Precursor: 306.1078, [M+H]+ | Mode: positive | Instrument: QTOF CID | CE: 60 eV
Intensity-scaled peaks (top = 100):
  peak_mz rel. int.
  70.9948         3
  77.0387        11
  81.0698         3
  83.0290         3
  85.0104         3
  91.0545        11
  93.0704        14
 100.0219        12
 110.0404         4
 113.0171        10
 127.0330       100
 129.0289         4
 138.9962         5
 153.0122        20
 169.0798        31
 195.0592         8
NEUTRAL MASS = 305.0998
DIAGNOSTIC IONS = 77.0387 = phenyl
FORMULA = C15H16FN3OS
SMILES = CC1CCc2nc(NC(=O)Nc3ccccc3F)sc2C1
